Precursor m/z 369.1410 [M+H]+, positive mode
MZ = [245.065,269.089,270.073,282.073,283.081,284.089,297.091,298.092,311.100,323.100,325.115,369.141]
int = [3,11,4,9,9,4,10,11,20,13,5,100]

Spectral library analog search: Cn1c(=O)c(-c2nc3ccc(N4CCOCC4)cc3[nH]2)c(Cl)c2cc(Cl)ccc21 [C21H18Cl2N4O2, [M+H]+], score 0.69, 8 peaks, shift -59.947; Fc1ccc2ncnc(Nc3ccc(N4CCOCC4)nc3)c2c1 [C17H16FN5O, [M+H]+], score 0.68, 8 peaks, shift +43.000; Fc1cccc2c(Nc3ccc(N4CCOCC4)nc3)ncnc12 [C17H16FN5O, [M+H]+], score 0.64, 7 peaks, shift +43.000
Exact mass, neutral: 368.1336
Assigned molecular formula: C21H18F2N2O2
Fragment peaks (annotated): 323.100 C19H13F2N2O+, 311.100 C18H13F2N2O+, 298.092 C17H12F2N2O+, 282.073 C17H10F2NO+, 269.089 C16H11F2N2+
Resolved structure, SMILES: Oc1c(F)cc(-c2cnccc2-c2ccc(N3CCOCC3)cc2)cc1F
Instrument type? Orbitrap ID-X
CE: stepped or merged NCE 20/60/75
